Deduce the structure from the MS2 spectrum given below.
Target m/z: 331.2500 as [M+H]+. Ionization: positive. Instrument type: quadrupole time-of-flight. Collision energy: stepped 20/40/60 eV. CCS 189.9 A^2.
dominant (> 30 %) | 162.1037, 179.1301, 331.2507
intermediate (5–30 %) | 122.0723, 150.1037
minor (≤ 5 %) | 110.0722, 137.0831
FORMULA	C19H30N4O
SMILES	C1(c2nnc(CNC(=O)CC3CCCCC3(C)C)n2C2CC2)CC1
